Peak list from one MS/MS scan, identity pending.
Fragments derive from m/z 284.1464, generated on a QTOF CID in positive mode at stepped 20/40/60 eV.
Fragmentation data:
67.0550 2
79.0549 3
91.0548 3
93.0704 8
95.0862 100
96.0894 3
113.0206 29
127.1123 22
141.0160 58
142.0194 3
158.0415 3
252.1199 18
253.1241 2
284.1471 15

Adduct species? [M+H]+. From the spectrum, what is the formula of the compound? C15H19F2NO2. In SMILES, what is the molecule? COC1C(C)C(NC(=O)c2cc(F)cc(F)c2)C1(C)C.
